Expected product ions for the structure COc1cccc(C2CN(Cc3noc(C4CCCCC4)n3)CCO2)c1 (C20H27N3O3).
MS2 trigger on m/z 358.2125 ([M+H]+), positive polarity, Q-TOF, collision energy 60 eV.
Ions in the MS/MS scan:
77.039 21 C6H5+
91.055 57 C7H7+
103.055 23 C8H7+
105.070 37 C8H9+
117.064 29
121.065 100 C8H9O+
130.066 27 C9H8N+
132.057 38 C7H6N3+
133.062 37
134.071 35 C7H8N3+
135.080 36 C9H11O+
144.063 63
146.060 47 C9H8NO+
160.076 53 C10H10NO+
161.084 28 C10H11NO+
CCS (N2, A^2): 197.7
